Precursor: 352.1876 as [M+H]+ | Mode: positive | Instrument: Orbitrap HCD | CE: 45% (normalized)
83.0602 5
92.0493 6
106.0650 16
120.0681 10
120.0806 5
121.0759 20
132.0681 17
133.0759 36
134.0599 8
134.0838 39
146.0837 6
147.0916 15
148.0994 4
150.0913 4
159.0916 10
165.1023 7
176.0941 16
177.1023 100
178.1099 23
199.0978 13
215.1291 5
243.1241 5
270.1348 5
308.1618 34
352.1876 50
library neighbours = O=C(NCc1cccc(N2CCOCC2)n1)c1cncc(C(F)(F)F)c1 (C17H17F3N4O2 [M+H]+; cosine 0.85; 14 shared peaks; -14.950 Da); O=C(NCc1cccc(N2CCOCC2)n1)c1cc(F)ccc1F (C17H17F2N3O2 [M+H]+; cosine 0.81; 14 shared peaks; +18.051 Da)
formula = C18H21N7O
precursor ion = C18H22N7O+
fragments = 308.1618 C16H18N7+; 178.1099 C10H14N2O+; 177.1023 C10H13N2O+; 134.0838 C8H10N2+; 133.0759 C8H9N2+
rdbe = 12
smiles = Cc1cnn(-c2cc(NCc3ccnc(N4CCOCC4)c3)ncn2)c1
